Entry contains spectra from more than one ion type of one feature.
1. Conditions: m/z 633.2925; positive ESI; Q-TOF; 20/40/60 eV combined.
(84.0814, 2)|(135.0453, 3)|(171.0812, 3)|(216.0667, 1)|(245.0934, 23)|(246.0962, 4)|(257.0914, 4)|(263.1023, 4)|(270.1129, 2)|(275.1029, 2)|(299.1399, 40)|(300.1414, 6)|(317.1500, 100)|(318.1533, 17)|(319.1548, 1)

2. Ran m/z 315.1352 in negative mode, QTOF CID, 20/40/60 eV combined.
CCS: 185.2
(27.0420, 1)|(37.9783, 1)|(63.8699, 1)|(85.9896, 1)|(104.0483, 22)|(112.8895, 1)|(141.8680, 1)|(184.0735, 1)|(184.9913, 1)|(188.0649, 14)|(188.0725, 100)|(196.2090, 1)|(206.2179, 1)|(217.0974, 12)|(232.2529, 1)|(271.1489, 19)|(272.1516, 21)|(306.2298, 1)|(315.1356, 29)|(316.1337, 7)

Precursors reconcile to 316.1426 from 633.2925 as [2M+H]+; 316.1425 from 315.1352 as [M-H]-.
formula: C17H20N2O4
fragments: from the [M-H]- precursor, 271.1489 C16H19N2O2-, 217.0974 C12H13N2O2-, 188.0725 C11H10NO2-
smiles: O=C(O)c1cccc(CNC(=O)C2CC(=O)N(CC3CC3)C2)c1
